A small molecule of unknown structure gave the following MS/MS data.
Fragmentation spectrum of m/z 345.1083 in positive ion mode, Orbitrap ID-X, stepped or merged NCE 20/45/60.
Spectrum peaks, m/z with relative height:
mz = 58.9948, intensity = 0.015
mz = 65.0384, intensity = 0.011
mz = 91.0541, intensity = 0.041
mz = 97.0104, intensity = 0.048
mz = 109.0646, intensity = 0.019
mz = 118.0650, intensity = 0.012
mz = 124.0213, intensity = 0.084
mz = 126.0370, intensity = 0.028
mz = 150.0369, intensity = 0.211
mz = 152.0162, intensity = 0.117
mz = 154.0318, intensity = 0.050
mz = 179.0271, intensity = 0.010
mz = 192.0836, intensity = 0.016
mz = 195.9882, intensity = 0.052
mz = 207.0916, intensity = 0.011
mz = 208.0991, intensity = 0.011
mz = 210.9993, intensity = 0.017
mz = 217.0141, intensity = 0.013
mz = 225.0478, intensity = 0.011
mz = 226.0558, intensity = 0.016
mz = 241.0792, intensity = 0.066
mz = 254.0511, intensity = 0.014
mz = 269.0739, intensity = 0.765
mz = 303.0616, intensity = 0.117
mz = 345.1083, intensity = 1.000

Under [M+H]+, neutral M equals 345.1083 - 1.0073 = 344.1010 Da.
47 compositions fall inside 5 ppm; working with C18H20N2OS2 (-2.0 ppm; RDBE 10).
How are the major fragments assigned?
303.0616 C15H15N2OS2+, loss of propene (C3H6)
269.0739 C15H13N2OS+, loss of C3H8S
241.0792 C14H13N2S+, loss of C4H8OS
195.9882 C8H6NOS2+, loss of C10H15N
91.0541 C7H7+, loss of C11H14N2OS2
The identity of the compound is CCCSc1nc2sc(C)c(C)c2c(=O)n1-c1cccc(C)c1, formula C18H20N2OS2.
